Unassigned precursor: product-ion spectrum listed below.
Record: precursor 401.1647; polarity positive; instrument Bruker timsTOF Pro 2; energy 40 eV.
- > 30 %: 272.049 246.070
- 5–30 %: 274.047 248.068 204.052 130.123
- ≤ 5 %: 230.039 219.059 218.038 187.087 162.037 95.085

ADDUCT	[M+H]+
FRAGMENTS	272.049 C13H10N3O2S+; 246.070 C12H12N3OS+; 230.039 C11H8N3OS+; 130.123 C7H16NO+
FORMULA	C20H24N4O3S
SMILES	N(C(=O)NC(C)CC1CCOC1)c1nc(-c2ccc3c(c2)CCC(=O)N3)cs1
